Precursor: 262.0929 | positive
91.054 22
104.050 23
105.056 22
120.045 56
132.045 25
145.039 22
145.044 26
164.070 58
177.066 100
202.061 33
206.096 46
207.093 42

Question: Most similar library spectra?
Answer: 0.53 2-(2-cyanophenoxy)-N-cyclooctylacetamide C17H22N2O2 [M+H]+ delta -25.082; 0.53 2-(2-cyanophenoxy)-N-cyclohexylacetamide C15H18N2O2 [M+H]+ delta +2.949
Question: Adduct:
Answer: [M+H]+
Question: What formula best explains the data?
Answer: C11H11N5O3
Question: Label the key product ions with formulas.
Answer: 164.070 C9H10NO2+; 132.045 C8H6NO+; 120.045 C7H6NO+; 104.050 C7H6N+; 91.054 C7H7+
Question: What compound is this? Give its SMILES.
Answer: COC(=O)c1ccc(NC(=O)Cn2cnnn2)cc1
Question: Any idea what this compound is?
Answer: methyl 4-[2-(1H-1,2,3,4-tetrazol-1-yl)acetamido]benzoate
Question: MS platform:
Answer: Bruker timsTOF Pro 2
Question: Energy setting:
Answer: 20/40/60 eV combined
Question: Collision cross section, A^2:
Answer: 168.3
